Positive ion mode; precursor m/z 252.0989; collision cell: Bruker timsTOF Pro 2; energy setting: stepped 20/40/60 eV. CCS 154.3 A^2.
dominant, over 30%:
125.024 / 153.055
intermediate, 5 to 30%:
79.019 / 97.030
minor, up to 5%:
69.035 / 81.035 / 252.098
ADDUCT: [M+H]+
NEUTRAL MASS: 251.0906
PRECURSOR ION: C11H14N3O4+
FRAGMENTS: 153.055 C8H9O3+; 125.024 C6H5O3+; 97.030 C5H5O2+; 79.019 C5H3O+
FORMULA: C11H13N3O4
RDBE: 7
GROUPS: ester, aniline nitrogen, furan
SMILES: CCOC(=O)c1ccc(CNc2nnc(C)o2)o1
